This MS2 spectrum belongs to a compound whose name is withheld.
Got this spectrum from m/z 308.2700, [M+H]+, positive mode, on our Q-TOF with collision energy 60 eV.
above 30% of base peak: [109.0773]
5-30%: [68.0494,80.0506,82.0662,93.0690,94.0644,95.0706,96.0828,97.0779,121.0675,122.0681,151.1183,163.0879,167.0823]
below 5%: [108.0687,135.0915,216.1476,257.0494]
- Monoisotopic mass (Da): 307.2624
- What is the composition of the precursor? C18H34N3O+
- Which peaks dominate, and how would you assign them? 121.0675 C8H9O+; 109.0773 C6H9N2+; 97.0779 C5H9N2+; 96.0828 C6H10N+; 94.0644 C6H8N+; 93.0690 C7H9+; 82.0662 C5H8N+; 68.0494 C4H6N+
- Looking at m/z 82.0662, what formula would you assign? C5H8N+
- Which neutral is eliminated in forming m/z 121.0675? C10H25N3
- Neutral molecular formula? C18H33N3O
- Equivalents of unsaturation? 4
- Notes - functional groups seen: secondary amine; pyrazole
- Give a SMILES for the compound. O1CCC(CNCc2c(C)nn(CCC)c2C)C1C(C)(C)C
